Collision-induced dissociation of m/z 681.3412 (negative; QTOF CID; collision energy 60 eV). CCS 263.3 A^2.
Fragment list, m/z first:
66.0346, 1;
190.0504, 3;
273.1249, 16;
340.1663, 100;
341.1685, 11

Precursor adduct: [2M-H]-. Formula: C19H23N3O3. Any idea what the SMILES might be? CCC(=O)Nc1ccc(O)c(C(=O)N2CCC(n3cccc3)CC2)c1.
